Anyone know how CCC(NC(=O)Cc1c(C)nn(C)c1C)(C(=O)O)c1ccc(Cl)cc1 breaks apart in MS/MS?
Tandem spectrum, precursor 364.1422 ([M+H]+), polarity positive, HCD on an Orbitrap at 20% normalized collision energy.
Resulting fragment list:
intense (30-100%): 168.1133 [C8H14N3O+] 364.1424 [C18H23ClN3O3+]
moderate (5-30%): 123.0917 [C7H11N2+] 169.0973
faint (0-5%): 151.0866 [C8H11N2O+] 168.0577 [C9H11ClN+]
